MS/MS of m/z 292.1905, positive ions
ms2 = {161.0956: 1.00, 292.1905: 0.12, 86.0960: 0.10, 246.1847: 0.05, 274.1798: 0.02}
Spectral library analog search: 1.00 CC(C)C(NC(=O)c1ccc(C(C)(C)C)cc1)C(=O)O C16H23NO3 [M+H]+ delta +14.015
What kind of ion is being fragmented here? [M+H]+
Give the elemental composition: C17H25NO3
Identify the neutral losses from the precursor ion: CH2O2 (formic acid (or H2O + CO)) to 246.1847
Which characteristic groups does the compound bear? carboxylic acid, amide, benzene ring
Elucidated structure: CC(C)CC(NC(=O)c1ccc(C(C)(C)C)cc1)C(=O)O
Instrument: Orbitrap ID-X
Energy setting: 15% (normalized)
